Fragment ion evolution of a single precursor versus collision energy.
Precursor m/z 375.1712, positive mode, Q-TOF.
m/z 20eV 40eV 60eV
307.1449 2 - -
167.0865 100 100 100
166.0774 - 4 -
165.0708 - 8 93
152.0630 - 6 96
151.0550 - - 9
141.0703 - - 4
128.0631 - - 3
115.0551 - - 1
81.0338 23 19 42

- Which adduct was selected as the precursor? [M+H]+
- Fragmentation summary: 167.0865 C13H11+, 165.0708 C13H9+, 81.0338 C5H5O+
- State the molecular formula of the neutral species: C23H22N2O3
- Please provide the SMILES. O=C(NC(c1ccccc1)c1ccccc1)C1CC(=O)N(Cc2ccco2)C1
